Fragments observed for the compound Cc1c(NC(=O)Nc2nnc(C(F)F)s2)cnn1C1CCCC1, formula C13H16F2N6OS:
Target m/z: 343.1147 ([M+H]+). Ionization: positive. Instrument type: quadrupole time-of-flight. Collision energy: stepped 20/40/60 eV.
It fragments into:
343.115 (40) = C13H17F2N6OS+ / 275.053 (10) = C8H9F2N6OS+ / 192.114 (66) = C10H14N3O+ / 166.134 (37) = C9H16N3+ /
152.009 (16) = C3H4F2N3S+ / 124.051 (100) = C5H6N3O+ / 98.072 (16) = C4H8N3+ / 81.046 (18)
Ion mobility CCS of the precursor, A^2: 183.2
